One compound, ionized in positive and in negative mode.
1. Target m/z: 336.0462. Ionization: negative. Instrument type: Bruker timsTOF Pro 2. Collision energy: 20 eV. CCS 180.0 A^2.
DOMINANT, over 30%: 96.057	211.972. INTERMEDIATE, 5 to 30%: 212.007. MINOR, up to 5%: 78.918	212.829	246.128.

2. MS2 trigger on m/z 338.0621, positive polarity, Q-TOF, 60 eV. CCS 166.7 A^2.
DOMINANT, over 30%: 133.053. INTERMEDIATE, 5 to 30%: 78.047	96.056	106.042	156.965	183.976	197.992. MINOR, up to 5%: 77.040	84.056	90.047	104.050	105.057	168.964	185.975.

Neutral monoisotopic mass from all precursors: 337.0535 from 336.0462 as [M-H]-; 337.0548 from 338.0621 as [M+H]+.
Anyone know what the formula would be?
C13H16BrN5O
Key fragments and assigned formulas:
from the [M+H]+ precursor, 197.992 C8H9BrN+; 183.976 C7H7BrN+; 156.965 C6H6Br+; 96.056 C4H6N3+; 78.047 C6H6+
Top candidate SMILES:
CN(Cc1ncnn1C)C(C(N)=O)c1cccc(Br)c1
